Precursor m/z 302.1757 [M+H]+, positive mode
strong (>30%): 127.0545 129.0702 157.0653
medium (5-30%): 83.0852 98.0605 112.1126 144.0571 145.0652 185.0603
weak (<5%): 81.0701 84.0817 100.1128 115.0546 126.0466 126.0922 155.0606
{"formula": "C18H23NO3", "rdbe": "8", "smiles": "C(O)(CNC(=O)COc1ccc2ccccc2c1)CC(C)C", "instrument": "Bruker timsTOF Pro 2", "collision_energy": "40 eV", "ccs": "179.7"}
